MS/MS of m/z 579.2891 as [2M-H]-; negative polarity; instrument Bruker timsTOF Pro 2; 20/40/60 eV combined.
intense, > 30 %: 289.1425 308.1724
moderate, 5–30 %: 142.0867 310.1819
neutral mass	290.1491
formula	C13H18N6O2
fragments	289.1425 C13H17N6O2-
rdbe	8
smiles	CCOc1cc(N2CCC(c3nc(=O)[nH][nH]3)CC2)ncn1
